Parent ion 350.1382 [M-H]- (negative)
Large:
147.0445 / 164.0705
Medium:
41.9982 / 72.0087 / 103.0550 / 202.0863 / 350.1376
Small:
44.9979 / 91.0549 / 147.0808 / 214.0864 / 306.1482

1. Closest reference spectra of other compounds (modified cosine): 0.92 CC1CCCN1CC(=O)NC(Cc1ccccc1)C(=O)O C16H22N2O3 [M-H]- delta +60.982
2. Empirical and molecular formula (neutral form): C21H21NO4
3. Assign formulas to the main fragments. 306.1482 C20H20NO2-; 202.0863 C12H12NO2-; 164.0705 C9H10NO2-; 147.0445 C9H7O2-; 103.0550 C8H7-; 91.0549 C7H7-; 72.0087 C2H2NO2-; 41.9982 CNO-
4. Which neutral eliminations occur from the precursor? CO2 (carbon dioxide) to 306.1482
5. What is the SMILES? Cc1cc2occ(CC(=O)NC(Cc3ccccc3)C(=O)O)c2cc1C
6. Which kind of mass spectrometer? Orbitrap ID-X, MSn scans merged into one pseudo-MS2
7. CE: merged NCE 20/30/40/60
